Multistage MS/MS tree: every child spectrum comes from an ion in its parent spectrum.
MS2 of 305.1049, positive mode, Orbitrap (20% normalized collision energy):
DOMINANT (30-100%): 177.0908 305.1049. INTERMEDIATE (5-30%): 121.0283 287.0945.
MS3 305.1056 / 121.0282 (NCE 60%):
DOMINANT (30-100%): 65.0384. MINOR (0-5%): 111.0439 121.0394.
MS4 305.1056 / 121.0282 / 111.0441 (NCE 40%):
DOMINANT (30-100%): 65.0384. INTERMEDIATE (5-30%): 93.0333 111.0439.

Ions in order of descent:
C16H18ClN2O2+, minus C9H13ClN2 gives C7H5O2+
Adduct: [M+H]+
Formula: C16H17ClN2O2
Smiles: c1nc(NC(=O)c2ccc(OCCCC)cc2)ccc1Cl
